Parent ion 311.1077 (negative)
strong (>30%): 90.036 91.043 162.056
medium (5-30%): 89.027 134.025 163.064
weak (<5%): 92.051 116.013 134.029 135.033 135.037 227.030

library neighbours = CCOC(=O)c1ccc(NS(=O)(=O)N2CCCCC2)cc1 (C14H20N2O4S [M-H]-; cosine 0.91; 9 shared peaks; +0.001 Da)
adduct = [M-H]-
candidate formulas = C14H18ClFN4O (-1.1 ppm), C14H20N2O4S (+1.9 ppm), C9H18ClF5N4 (+3.1 ppm), C17H16F4O (+4.0 ppm), C11H19ClF2N4O2 (-4.8 ppm); 50 CHNOPSFCl formulas within 10 ppm
formula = C14H20N2O4S
groups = ester; aniline nitrogen; sulfonamide; benzene ring; piperidine
smiles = CCOC(=O)c1cccc(NS(=O)(=O)N2CCCCC2)c1
instrument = Bruker timsTOF Pro 2
collision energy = 60 eV
ccs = 175.0
